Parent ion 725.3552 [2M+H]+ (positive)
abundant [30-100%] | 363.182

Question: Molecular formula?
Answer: C21H22N4O2
Question: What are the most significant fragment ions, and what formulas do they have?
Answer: 363.182 C21H23N4O2+
Question: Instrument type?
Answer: Bruker timsTOF Pro 2
Question: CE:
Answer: 20 eV
Question: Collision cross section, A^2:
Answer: 269.9
